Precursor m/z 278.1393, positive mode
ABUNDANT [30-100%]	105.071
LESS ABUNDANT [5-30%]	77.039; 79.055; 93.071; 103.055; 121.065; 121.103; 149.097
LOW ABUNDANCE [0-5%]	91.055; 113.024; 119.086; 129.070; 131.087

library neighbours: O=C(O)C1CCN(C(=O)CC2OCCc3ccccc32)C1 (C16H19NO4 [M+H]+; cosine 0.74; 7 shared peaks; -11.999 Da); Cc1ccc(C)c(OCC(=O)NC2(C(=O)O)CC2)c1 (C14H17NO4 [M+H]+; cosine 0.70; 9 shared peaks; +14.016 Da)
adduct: [M+H]+
candidate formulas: C8H19N7O2S (-0.3 ppm), C15H19NO4 (+2.2 ppm), C10H20ClN5O2 (+5.3 ppm), C9H20N5O3P (+5.9 ppm); 16 CHNOPSFCl formulas within 10 ppm
formula: C15H19NO4
fragments: 149.097 C10H13O+; 121.065 C8H9O+; 105.071 C8H9+
name: 2-{[(2-ethoxy-4-methylphenyl)methyl]carbamoyl}cyclopropane-1-carboxylic acid
smiles: CCOc1cc(C)ccc1CNC(=O)C1CC1C(=O)O
instrument: Bruker timsTOF Pro 2
collision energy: 40 eV
ccs: 167.5
